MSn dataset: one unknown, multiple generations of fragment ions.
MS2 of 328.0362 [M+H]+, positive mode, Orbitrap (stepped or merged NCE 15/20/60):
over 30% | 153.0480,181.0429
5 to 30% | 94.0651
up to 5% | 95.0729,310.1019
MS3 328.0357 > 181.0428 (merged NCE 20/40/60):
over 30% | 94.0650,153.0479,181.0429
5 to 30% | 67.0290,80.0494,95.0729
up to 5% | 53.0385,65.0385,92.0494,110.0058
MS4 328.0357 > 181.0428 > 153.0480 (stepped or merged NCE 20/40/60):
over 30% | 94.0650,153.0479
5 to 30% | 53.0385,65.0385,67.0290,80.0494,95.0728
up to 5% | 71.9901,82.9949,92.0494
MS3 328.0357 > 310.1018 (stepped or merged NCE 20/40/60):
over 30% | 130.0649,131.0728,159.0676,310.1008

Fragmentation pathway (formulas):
C11H14N5OS3+ -(C3H5N3S2)-> C8H9N2OS+ -(CO)-> C7H9N2S+
Molecular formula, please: C11H13N5OS3
Deduced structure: CSc1nnc(NC(=O)CSc2nc(C)cc(C)n2)s1
